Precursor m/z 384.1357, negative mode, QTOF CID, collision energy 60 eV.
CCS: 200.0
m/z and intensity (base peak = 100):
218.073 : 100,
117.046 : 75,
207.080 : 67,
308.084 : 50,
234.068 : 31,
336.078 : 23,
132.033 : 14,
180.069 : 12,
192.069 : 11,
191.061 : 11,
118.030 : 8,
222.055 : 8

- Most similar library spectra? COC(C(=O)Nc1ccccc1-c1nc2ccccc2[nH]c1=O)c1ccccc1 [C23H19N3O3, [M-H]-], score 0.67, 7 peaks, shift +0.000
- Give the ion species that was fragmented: [M-H]-
- Possible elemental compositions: C23H19N3O3 (+0.9 ppm), C15H23F4N3O2S (-4.5 ppm), C8H23F4N9S2 (-6.3 ppm), C19H23N5S2 (+9.1 ppm); 107 CHNOPSFCl formulas within 10 ppm
- Which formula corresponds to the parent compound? C23H19N3O3
- Assign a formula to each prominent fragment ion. 336.078 C21H10N3O2-, 308.084 C20H10N3O-, 234.068 C14H8N3O-, 218.073 C14H8N3-, 192.069 C13H8N2-, 191.061 C13H7N2-, 118.030 C7H4NO-, 117.046 C7H5N2-
- What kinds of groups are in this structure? amide, benzene ring
- Identity: 2-ethoxy-N-[2-(3-hydroxyquinoxalin-2-yl)phenyl]benzamide
- Output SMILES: CCOc1ccccc1C(=O)Nc1ccccc1-c1nc2ccccc2nc1O
